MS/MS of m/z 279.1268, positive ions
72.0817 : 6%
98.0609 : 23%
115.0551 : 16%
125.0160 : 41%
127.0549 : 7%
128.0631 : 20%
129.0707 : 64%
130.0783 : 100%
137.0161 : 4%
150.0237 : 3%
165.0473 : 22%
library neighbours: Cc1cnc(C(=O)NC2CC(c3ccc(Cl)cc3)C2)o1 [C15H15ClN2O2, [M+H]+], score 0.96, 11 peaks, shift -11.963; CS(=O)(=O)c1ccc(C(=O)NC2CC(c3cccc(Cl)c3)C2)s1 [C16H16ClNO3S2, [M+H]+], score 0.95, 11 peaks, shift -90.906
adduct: [M+H]+
neutral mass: 278.1186
candidate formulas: C12H22O5S (+2.6 ppm), C15H19ClN2O (+3.4 ppm), C8H13F3N8 (-7.2 ppm), C18H15FN2 (-8.6 ppm); 22 CHNOPSFCl formulas within 10 ppm
formula: C15H19ClN2O
diagnostic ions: 125.0160 = chlorobenzyl
groups: urea; benzene ring; pyrrolidine; aryl chloride
smiles: C1C(NC(=O)N2CCCC2)CC1c1ccccc1Cl
instrument: Bruker timsTOF Pro 2
collision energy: 40 eV
